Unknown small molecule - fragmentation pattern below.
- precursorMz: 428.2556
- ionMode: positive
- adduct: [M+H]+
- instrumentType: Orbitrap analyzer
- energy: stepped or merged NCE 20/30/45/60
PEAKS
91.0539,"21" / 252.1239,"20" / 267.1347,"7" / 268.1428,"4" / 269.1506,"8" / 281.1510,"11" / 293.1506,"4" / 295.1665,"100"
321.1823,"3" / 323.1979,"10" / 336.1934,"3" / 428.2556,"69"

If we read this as [M+H]+, the neutral should be 428.2556 - 1.0073 = 427.2483 Da.
5 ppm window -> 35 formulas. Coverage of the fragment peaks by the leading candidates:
C21H34FN3O5 +0.2 ppm, 100%
C25H29N7 -0.3 ppm, 100%
C22H30FN7O -3.0 ppm, 100%
Tie-break: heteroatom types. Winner C25H29N7 (-0.3 ppm, RDBE 15); runner-up C21H34FN3O5 needs more element kinds.
MS2 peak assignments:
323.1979 C18H23N6+, loss of C7H7N
295.1665 C16H19N6+, loss of C9H11N
281.1510 C15H17N6+, loss of C10H13N
269.1506 C14H17N6+, loss of C11H13N
267.1347 C14H15N6+, loss of C11H15N
252.1239 C14H14N5+, loss of C11H16N2
91.0539 C7H7+, loss of C18H23N7; benzyl/tropylium
Substructures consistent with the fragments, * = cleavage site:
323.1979 *CCN(CC*)c1nc(Nc2ccc(C)c(C)c2)c2cnn(C)c2n1
269.1506 *N(*)c1nc(Nc2ccc(C)c(C)c2)c2cnn(C)c2n1
267.1347 *N(*)c1nc(Nc2ccc(C)c(C)c2)c2cnn(C)c2n1
252.1239 *c1nc(Nc2ccc(C)c(C)c2)c2cnn(C)c2n1
These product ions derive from Cc1ccc(Nc2nc(N3CCN(Cc4ccccc4)CC3)nc3c2cnn3C)cc1C, molecular formula C25H29N7.
